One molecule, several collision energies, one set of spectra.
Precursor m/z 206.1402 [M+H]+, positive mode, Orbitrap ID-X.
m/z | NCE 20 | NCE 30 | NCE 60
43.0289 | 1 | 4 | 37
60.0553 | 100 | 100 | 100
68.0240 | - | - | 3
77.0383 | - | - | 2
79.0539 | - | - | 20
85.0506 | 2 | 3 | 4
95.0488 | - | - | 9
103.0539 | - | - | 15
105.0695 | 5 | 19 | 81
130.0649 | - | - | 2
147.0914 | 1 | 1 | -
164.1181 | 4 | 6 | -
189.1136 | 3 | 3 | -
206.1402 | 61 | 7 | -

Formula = C10H15N5
Class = Organonitrogen compounds / Guanidines
Name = Phenformin
Smiles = NC(N)=NC(N)=NCCc1ccccc1
